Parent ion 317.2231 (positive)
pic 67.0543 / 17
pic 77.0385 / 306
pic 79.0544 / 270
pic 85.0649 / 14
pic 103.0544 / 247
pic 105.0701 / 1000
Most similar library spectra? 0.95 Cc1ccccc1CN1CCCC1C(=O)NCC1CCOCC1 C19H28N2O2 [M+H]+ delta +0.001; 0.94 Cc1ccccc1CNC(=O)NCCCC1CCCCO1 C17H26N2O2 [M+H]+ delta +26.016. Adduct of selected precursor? [M+H]+. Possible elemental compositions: C19H28N2O2 (+2.4 ppm), C18H33ClO2 (-3.4 ppm), C12H25FN8O (+7.2 ppm), C16H29F5 (-9.9 ppm); 12 CHNOPSFCl formulas within 10 ppm. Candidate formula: C19H28N2O2. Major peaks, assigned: 105.0701 C8H9+; 103.0544 C8H7+; 79.0544 C6H7+; 77.0385 C6H5+. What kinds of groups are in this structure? urea, benzene ring. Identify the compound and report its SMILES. CC(c1ccccc1)N(CC1CCC1)C(=O)NC1CCOCC1. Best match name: 1-(cyclobutylmethyl)-3-(oxan-4-yl)-1-(1-phenylethyl)urea. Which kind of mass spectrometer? Bruker timsTOF Pro 2. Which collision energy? 60 eV. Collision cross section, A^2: 176.4.
